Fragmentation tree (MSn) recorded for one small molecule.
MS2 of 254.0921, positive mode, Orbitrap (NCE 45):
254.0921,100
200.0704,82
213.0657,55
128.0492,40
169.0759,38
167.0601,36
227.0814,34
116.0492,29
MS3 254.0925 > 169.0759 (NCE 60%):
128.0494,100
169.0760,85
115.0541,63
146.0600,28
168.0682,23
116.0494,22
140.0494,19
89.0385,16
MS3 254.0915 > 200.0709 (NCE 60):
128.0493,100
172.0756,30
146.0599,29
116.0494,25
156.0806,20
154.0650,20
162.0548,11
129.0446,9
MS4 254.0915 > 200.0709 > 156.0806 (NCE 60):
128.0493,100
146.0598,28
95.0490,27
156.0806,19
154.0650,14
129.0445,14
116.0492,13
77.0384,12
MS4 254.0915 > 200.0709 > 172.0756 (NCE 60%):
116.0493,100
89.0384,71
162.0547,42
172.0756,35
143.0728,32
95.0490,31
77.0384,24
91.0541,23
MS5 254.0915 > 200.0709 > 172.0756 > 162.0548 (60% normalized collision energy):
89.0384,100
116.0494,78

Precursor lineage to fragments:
C14H12N3O2+ -(C2H2N2)-> C12H10NO2+ -(CO2)-> C11H10N+
C14H12N3O2+ -(C2H2N2)-> C12H10NO2+ -(CO)-> C11H10NO+
Q: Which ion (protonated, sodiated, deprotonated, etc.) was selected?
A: [M+H]+
Q: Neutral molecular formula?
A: C14H11N3O2
Q: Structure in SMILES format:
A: Cc1nccn1-c1cc(C(=O)O)c2ccccc2n1
